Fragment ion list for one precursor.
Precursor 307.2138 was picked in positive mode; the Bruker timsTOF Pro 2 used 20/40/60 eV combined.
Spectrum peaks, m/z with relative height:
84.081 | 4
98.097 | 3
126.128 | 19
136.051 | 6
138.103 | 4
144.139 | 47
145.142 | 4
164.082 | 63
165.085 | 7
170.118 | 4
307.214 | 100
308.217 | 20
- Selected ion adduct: [M+H]+
- Provide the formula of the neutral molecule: C16H26N4O2
- Structure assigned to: N-(5-cyclopropyl-1-methyl-1H-pyrazol-3-yl)-3-(hydroxymethyl)-3-propylpyrrolidine-1-carboxamide
- Canonical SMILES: CCCC1(CO)CCN(C(=O)Nc2cc(C3CC3)n(C)n2)C1
